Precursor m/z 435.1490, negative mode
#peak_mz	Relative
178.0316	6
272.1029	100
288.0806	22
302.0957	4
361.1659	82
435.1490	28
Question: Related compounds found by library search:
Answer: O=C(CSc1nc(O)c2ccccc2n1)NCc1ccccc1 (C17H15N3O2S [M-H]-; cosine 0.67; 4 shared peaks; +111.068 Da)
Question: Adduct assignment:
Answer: [M-H]-
Question: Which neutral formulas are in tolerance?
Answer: C23H24N4O3S (-1.5 ppm), C23H21F5N2O (-2.6 ppm), C22H29Cl2F3O (+3.5 ppm); 107 CHNOPSFCl formulas within 5 ppm
Question: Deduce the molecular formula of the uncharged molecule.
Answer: C23H24N4O3S
Question: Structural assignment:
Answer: Cc1ccc(NC(=O)c2cnc(SCC(=O)NCc3ccccc3)n(C)c2=O)cc1C
Question: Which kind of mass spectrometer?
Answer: Orbitrap ID-X
Question: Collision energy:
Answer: NCE 20
